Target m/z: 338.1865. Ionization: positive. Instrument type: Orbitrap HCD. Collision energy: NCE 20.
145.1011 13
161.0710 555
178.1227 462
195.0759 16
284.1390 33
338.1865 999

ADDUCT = [M+H]+
FORMULA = C20H23N3O2
FRAGMENTS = 284.1390 C16H18N3O2+; 178.1227 C11H16NO+; 161.0710 C9H9N2O+
RDBE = 11
GROUPS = methoxy, urea, benzene ring, pyridine
SMILES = COc1ccc2c(c1)CCN(C(=O)Nc1ccc3c(n1)CCC3)CC2
